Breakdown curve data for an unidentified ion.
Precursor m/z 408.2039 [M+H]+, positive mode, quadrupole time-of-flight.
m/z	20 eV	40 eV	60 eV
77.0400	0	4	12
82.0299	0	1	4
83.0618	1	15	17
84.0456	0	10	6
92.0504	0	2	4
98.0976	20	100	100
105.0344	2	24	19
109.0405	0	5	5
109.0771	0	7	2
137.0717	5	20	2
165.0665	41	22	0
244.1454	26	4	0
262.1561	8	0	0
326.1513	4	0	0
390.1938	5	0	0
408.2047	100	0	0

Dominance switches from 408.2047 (C22H26N5O3+) to 98.0976 (C6H12N+) across the collision energy range.
Fragments	244.1454 C14H18N3O+, 165.0665 C8H9N2O2+, 137.0717 C7H9N2O+, 105.0344 C7H5O+, 98.0976 C6H12N+, 84.0456 C4H6NO+, 83.0618 C4H7N2+, 77.0400 C6H5+
Formula	C22H25N5O3
Smiles	n1oc(CCC(=O)N2CCCCCC2c2noc(-c3ccccc3)n2)nc1C1CC1
